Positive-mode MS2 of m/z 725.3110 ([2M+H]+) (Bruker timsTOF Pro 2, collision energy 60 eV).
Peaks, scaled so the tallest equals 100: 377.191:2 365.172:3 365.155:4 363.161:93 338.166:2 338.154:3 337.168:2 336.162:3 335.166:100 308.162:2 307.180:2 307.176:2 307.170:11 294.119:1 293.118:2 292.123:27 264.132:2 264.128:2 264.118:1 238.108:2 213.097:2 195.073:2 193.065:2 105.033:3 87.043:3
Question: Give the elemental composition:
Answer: C16H22N6O2S
Question: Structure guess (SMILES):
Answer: O=C1NCCN(c2nc(N3CCNC(=O)C3C)nc3c2SCC3)C1C
